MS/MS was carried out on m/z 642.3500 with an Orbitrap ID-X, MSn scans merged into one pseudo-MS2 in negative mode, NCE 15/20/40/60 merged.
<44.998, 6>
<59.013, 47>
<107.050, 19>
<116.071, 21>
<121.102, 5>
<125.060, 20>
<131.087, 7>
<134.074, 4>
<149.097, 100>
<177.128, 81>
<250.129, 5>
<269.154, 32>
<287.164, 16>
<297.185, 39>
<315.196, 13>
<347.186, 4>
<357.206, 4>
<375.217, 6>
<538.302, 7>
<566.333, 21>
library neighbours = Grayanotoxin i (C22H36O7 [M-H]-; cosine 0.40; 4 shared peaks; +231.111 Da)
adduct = [M+HCOO]-
formula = C31H51NO10
fragments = 566.333 C30H48NO9-, 116.071 C5H10NO2-, 59.013 C2H3O2-
diagnostic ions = 59.013 = acetate or sugar cross-ring ion
smiles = CCC1OC(=O)CC(O)C(C)C(OC2OC(C)C(O)C(N(C)C)C2O)C(CC=O)CC(C)C(=O)C=CC(C)=CC1CO
name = Mycaminosyltylonolide
